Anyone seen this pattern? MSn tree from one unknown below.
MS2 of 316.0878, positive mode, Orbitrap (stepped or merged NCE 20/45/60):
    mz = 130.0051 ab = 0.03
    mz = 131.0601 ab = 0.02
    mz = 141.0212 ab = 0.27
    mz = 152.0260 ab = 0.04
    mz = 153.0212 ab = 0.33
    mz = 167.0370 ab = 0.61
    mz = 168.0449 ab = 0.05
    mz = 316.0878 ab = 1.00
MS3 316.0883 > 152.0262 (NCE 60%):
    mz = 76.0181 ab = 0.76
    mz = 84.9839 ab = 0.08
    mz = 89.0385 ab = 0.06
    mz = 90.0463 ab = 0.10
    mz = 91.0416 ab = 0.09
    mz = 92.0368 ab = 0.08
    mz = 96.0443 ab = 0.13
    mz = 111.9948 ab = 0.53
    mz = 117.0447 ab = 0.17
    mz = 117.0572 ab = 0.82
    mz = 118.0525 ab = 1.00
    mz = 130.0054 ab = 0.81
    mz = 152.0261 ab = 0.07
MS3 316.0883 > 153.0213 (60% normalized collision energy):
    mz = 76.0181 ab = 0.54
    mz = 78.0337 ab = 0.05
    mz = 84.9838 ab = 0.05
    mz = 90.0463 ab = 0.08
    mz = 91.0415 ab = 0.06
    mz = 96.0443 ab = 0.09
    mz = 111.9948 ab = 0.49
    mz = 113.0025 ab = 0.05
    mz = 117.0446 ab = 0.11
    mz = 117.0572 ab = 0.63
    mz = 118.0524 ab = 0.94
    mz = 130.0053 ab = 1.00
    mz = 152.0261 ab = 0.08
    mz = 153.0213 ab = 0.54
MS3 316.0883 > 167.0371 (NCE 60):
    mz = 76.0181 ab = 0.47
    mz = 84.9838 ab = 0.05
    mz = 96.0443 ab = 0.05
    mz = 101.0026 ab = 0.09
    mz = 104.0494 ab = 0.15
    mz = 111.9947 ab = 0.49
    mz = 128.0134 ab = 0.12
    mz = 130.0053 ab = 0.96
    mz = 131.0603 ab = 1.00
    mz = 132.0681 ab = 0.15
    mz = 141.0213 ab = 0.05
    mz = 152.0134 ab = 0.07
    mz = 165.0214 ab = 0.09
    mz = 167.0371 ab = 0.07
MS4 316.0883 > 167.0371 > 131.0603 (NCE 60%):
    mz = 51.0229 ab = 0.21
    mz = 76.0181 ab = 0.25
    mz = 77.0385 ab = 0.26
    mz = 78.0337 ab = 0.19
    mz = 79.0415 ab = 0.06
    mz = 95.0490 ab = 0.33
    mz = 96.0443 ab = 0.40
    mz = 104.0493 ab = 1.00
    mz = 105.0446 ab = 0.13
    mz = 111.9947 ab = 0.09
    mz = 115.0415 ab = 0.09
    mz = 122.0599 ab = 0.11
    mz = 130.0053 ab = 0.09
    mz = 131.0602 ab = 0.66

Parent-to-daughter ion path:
C13H19ClN3O2S+ -(C5H12N2O2S)-> C8H7ClN+
C13H19ClN3O2S+ -(C6H13NO2S)-> C7H6ClN2+
C13H19ClN3O2S+ -(C5H11NO2S)-> C8H8ClN2+ -(ClH)-> C8H7N2+
1. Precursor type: [M+H]+
2. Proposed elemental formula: C13H18ClN3O2S
3. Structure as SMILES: CN(CC1CN(c2ccc(Cl)cn2)C1)S(=O)(=O)C1CC1
